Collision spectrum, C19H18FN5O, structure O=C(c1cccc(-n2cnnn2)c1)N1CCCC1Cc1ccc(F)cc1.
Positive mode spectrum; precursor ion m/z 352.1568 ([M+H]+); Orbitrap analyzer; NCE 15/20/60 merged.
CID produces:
**+++, over 30%** 145.039, 324.151
**++, 5 to 30%** 90.034 [C6H4N+], 109.045 [C7H6F+], 117.045, 135.056
**+, up to 5%** 81.034 [C5H5O+]
